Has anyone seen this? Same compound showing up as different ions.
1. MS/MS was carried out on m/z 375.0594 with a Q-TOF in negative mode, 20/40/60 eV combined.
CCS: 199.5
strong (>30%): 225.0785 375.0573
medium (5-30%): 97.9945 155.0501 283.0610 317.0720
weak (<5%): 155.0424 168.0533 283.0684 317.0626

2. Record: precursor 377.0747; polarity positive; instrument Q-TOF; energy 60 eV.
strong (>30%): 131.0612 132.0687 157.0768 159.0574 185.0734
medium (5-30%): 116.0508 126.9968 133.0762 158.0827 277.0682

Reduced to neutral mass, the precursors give 376.0667 from 375.0594 as [M-H]-, 376.0674 from 377.0747 as [M+H]+.
Identify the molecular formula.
C16H16N4O3S2
Label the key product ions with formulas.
from the [M+H]+ precursor, 157.0768 C10H9N2+, 133.0762 C8H9N2+, 132.0687 C8H8N2+, 131.0612 C8H7N2+, 126.9968 C4H3N2OS+
What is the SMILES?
Cc1nc2cc(C(=O)Nc3nccs3)ccc2n1C1CCS(=O)(=O)C1
